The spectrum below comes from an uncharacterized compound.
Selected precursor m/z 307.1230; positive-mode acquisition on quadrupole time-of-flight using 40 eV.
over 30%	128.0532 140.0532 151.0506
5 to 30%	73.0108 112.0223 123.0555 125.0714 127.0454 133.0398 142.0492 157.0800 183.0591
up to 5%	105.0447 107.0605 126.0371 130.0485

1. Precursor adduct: [M+H]+
2. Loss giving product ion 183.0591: C6H8N2O
3. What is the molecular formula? C14H18N4O2S
4. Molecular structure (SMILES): Cc1cnc(C(C)CNC(=O)Nc2c[nH]c(=O)c(C)c2)s1
